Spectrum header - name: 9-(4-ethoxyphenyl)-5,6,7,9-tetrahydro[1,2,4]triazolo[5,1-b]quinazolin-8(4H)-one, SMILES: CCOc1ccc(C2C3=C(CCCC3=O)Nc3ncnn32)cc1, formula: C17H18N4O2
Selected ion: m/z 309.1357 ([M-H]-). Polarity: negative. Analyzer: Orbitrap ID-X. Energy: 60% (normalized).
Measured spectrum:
mass/charge  rel_int  Ion
279.0879  0.160  C15H11N4O2-
252.0770  0.093  C14H10N3O2-
251.0820  0.078  C15H11N2O2-
187.0617  1.000  C9H7N4O-
160.0509  0.188  C8H6N3O-
145.0400  0.034
118.0293  0.039
66.0092  0.033  C2N3-
